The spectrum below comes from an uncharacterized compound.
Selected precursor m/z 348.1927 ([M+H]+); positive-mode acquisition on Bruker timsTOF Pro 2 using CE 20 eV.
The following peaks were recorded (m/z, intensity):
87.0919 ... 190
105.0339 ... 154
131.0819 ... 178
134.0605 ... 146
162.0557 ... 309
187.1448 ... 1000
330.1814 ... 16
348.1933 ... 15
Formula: C18H25N3O4
Smiles: c1(C(=O)NCC(=O)N2CCN(C(=O)OCC(C)C)CC2)ccccc1
Name: 2-methylpropyl 4-[2-(phenylformamido)acetyl]piperazine-1-carboxylate
